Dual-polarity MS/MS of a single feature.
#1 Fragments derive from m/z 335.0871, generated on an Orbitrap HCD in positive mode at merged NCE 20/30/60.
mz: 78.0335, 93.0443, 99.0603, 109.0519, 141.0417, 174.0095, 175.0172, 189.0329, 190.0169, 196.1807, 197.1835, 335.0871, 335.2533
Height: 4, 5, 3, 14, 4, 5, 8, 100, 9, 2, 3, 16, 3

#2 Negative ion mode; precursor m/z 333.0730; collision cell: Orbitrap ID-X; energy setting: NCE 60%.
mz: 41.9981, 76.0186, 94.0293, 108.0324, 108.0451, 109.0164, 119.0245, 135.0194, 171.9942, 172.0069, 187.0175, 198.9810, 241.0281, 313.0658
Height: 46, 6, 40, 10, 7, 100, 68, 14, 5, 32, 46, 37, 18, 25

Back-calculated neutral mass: 334.0798 from 335.0871 as [M+H]+; 334.0803 from 333.0730 as [M-H]-.
Give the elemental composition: C13H16F2N2O4S. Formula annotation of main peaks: from the [M+H]+ precursor, 189.0329 C6H9N2O3S+, 175.0172 C5H7N2O3S+, 174.0095 C5H6N2O3S+, 109.0519 C6H7NO+, 78.0335 C5H4N+. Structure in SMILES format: COc1ccc(S(=O)(=O)NC(=O)C2CCC(F)(F)CC2)cn1.
